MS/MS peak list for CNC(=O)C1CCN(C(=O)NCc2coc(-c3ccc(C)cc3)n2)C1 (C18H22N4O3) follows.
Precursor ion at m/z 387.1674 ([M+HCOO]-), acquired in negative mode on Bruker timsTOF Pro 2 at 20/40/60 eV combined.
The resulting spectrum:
tall, above 30% of base peak:
127.0879 [C6H11N2O-]	341.1606 [C18H21N4O3-]
medium, 5-30%:
84.0456 [C4H6NO-]
short, below 5%:
262.1545
Collision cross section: 204.1
